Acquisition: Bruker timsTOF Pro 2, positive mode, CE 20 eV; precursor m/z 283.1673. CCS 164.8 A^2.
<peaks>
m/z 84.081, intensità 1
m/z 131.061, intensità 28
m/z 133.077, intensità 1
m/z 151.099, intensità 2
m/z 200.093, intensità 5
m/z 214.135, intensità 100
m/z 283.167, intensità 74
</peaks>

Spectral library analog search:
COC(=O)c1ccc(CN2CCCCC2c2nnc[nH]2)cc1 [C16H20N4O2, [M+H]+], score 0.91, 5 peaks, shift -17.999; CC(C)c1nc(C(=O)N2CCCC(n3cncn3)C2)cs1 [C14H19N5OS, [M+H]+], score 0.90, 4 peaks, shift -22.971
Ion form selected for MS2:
[M+H]+
Possible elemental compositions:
C12H19FN6O (-1.5 ppm), C15H18N6 (+2.6 ppm), C11H23FN2O5 (+3.3 ppm), C11H24ClFN4O (-8.0 ppm); 18 CHNOPSFCl formulas within 10 ppm
Suggest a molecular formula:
C15H18N6
Predicted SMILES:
C1CCCC(c2nc[nH]n2)N1Cc1cn2ccccc2n1
